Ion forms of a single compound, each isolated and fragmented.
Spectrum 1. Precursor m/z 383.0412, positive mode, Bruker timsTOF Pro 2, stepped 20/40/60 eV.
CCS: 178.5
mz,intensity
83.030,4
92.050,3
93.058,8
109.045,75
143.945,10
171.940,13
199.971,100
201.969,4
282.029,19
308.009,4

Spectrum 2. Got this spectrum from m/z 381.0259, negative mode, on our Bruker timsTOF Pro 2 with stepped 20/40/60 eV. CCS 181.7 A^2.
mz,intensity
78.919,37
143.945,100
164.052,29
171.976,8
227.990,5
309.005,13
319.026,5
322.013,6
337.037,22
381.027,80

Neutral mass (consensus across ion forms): 382.0339 from 383.0412 as [M+H]+; 382.0332 from 381.0259 as [M-H]-
1. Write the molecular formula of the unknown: C16H16BrFN2O3
2. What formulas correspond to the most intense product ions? from the [M+H]+ precursor, 308.009 C14H12BrFNO+, 199.971 C7H7BrNO+, 171.940 C5H3BrNO+, 143.945 C4H3BrN+, 109.045 C7H6F+
3. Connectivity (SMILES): CCn1cc(Br)cc1C(=O)N(CC(=O)O)Cc1ccc(F)cc1
